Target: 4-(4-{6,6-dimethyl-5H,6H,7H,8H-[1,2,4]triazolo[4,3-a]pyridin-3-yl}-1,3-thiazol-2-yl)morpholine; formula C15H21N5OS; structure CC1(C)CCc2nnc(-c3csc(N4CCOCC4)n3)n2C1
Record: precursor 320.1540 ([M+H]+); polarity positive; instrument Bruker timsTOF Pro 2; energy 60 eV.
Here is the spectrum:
strong (>30%): 251.084 [C10H13N5OS+] 196.054 152.028 207.057 222.070 264.091 [C11H14N5OS+] 178.044
medium (5-30%): 125.017 [C5H5N2S+]
Collision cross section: 178.2
